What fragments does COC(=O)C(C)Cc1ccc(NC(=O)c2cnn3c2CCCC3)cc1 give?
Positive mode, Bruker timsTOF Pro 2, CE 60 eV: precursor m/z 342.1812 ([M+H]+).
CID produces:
strong (>30%): 149.0716 [C8H9N2O+]
medium (5-30%): 121.0404 [C6H5N2O+] 121.0769 [C7H9N2+]
weak (<5%): 81.0460 [C4H5N2+] 94.0660 [C6H8N+] 106.0664 [C7H8N+] 108.0327 [C5H4N2O+]
CCS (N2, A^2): 190.2
